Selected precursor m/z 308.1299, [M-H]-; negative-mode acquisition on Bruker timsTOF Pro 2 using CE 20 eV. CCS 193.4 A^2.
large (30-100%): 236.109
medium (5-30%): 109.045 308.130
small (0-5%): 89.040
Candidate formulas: C13H25Cl2N3O (-0.9 ppm), C16H20FNO4 (-1.5 ppm), C14H19F4NO2 (+6.4 ppm), C14H28ClNS2 (+6.5 ppm), C16H23NO3S (-8.7 ppm); 31 CHNOPSFCl formulas within 10 ppm. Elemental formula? C16H20FNO4. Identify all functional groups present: carboxylic acid, amide, benzene ring, aryl fluoride. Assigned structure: Cc1ccc(F)c(C(=O)N(CCC(=O)O)CC2CCCO2)c1.
